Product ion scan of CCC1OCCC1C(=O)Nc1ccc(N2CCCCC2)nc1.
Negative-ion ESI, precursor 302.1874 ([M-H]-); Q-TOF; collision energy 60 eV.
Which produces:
107.049|30 120.056|6 132.056|8 133.064|100 134.037|6 176.119|38
Collision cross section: 185.5
